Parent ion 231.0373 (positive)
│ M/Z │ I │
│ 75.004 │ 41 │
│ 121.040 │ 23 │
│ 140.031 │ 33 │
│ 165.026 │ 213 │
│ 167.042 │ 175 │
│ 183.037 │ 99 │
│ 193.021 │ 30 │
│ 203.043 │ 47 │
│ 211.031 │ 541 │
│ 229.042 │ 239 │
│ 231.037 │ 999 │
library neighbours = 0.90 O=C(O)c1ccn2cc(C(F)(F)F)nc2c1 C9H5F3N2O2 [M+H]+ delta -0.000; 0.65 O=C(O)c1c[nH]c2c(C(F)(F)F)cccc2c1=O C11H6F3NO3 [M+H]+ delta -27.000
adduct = [M+H]+
formula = C9H5F3N2O2
fragments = 211.031 C9H5F2N2O2+; 203.043 C8H6F3N2O+; 193.021 C9H3F2N2O+; 183.037 C8H5F2N2O+; 167.042 C8H5F2N2+; 165.026 C8H3F2N2+
smiles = O=C(O)c1ccc2nc(C(F)(F)F)cn2c1
instrument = Orbitrap ID-X
collision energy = stepped or merged NCE 20/45/60
